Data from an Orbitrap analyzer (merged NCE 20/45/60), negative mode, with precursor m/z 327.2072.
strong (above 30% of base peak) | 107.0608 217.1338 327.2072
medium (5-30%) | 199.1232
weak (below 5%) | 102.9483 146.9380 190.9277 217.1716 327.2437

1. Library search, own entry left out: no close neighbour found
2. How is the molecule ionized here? [M-H]-
3. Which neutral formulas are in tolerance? C17H32ClF3 (0.0 ppm), C15H29ClN6 (+0.8 ppm), C20H28N2O2 (-1.8 ppm), C15H31F3N2S (-4.7 ppm); 10 CHNOPSFCl formulas within 5 ppm
4. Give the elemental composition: C20H28N2O2
5. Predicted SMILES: O=C(Nc1ccccc1NC(=O)C1CCCCC1)C1CCCCC1
